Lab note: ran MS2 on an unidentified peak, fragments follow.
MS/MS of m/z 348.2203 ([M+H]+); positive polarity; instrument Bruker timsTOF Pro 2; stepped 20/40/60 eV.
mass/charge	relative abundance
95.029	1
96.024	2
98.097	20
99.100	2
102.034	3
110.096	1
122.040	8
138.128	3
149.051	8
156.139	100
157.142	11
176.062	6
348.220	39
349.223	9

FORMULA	C18H26FN5O
SMILES	CC(O)CN1CCC(CNCc2ccc(-n3cncn3)c(F)c2)CC1
